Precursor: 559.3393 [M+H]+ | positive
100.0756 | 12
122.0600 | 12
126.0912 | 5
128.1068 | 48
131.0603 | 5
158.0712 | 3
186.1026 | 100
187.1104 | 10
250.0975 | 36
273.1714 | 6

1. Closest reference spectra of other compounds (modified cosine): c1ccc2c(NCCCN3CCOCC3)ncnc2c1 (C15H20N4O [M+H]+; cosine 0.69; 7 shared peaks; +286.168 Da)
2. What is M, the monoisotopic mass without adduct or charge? 558.3318
3. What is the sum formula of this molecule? C32H42N6O3
4. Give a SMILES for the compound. Cc1ccc(CCCO)c(NCc2ccc3nc(NCCCN4CCOCC4)n(Cc4nc(C)ccc4O)c3c2)c1
5. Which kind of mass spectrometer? Orbitrap ID-X
6. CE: NCE 60%
